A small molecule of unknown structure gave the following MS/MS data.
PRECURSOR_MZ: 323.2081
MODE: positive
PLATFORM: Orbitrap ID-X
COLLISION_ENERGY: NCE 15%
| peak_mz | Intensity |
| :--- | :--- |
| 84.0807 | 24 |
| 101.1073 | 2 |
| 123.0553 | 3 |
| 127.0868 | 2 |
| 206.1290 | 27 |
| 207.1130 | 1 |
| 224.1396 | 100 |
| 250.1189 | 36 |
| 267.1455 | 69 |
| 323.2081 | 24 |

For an [M+H]+ ion, the uncharged species has mass 323.2081 - 1.0073 = 322.2008 Da.
There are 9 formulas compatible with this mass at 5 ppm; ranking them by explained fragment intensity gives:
C16H26N4O3 +1.0 ppm, 100%
C10H27N8O2P +4.2 ppm, 59%
C14H28F2N4S +1.7 ppm, 50%
Going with C16H26N4O3 here - most fragments fit it, +1.0 ppm off, RDBE 6.
Which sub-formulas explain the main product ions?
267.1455 C12H19N4O3+, loss of butene (C4H8)
250.1189 C12H16N3O3+, loss of C4H11N
224.1396 C11H18N3O2+, loss of C5H9NO
206.1290 C11H16N3O+, loss of C5H11NO2
123.0553 C6H7N2O+, loss of C10H20N2O2
84.0807 C5H10N+, loss of C11H17N3O3; tetrahydropyridinium (piperidine type)
Here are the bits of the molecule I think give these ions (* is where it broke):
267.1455 *NC(=O)N1CCC(NC(=O)Cc2cc(C)on2)CC1
250.1189 *C(=O)N1CCC(NC(=O)Cc2cc(C)on2)CC1
84.0807 *C1CCN(*)CC1
It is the C16H26N4O3 compound drawn as n1oc(C)cc1CC(=O)NC1CCN(C(=O)NC(C)(C)C)CC1.
